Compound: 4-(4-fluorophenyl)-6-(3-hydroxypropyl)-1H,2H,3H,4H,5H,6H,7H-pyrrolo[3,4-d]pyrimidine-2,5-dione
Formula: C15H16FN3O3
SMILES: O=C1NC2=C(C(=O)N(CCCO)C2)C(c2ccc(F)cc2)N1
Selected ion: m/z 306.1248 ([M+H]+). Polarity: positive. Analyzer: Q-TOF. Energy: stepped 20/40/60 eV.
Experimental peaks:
strong (>30%): 306.126 288.115 217.078 245.110 164.046
medium (5-30%): 210.088 133.046 260.084 192.078 189.083 263.120 161.065
Collision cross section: 171.4
